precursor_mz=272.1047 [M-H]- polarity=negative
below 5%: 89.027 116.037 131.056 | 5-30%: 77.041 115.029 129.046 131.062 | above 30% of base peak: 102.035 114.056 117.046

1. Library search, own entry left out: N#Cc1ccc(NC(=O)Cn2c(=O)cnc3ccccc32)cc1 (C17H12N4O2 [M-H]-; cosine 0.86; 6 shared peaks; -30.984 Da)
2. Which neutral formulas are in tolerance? C9H18F3N3OS (-1.1 ppm), C14H15N3O3 (+2.3 ppm), C10H19F3NO2P (+5.2 ppm), C9H15F4N3O2 (+7.1 ppm), C14H18ClF2N (+8.8 ppm); 24 CHNOPSFCl formulas within 10 ppm
3. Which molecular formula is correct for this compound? C14H15N3O3
4. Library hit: 1-[2-(1H-indazol-1-yl)acetyl]pyrrolidine-3-carboxylic acid
5. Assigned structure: O=C(O)C1CCN(C(=O)Cn2ncc3ccccc32)C1
6. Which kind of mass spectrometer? Bruker timsTOF Pro 2
7. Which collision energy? 60 eV
8. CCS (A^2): 175.8
